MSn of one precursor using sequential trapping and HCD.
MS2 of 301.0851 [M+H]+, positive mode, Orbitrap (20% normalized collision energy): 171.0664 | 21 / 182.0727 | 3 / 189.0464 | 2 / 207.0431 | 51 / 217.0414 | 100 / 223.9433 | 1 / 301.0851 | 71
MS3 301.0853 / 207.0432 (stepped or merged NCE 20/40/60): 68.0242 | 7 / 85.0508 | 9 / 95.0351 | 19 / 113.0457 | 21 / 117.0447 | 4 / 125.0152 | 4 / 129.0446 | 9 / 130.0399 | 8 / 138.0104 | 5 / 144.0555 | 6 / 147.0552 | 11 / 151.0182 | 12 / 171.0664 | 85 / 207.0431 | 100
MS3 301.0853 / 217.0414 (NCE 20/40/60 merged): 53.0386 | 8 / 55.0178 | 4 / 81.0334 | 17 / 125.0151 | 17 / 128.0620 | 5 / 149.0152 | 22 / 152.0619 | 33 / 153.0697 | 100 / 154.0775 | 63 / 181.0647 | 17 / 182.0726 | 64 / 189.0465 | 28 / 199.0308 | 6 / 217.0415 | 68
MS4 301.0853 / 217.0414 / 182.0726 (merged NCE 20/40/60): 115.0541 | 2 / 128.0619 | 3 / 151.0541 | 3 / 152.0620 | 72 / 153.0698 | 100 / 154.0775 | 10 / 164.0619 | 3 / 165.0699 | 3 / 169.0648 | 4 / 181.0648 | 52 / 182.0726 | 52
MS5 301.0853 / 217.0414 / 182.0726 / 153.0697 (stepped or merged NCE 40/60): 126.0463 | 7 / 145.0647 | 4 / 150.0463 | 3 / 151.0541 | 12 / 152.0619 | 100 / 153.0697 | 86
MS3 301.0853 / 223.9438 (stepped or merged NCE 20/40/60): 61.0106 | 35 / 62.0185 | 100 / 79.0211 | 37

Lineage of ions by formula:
C15H14ClN4O+, minus C6H6O gives C9H8ClN4+
C15H14ClN4O+, minus C2H4N4 gives C13H10ClO+, minus Cl gives C13H10O+, minus CHO gives C12H9+
{"formula": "C15H13ClN4O", "smiles": "n12ncnc1NC(c1ccccc1Cl)CC2c1ccco1"}
